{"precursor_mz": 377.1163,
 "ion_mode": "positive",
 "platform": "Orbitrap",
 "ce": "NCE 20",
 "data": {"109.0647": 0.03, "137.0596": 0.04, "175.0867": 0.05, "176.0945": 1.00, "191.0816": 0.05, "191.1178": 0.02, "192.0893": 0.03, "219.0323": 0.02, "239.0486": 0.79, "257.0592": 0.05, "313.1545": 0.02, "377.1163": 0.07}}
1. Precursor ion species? [M+H]+
2. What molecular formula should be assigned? C18H20N2O5S
3. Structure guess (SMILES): N(c1cccc(N2CCCC2=O)c1)S(=O)(=O)c1cc(OC)ccc1OC
